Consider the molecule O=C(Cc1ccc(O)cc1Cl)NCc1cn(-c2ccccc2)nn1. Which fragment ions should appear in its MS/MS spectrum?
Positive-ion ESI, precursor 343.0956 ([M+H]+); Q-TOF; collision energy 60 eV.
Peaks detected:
# high
141.011 [C7H6ClO+]; 130.066; 103.054; 77.039 [C6H5+]
# mid
128.050; 102.047
